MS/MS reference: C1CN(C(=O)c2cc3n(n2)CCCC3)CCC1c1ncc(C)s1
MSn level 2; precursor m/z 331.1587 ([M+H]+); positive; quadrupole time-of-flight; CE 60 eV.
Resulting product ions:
77.039=11  79.018=6  91.055=6  149.072=100
CCS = 180.1
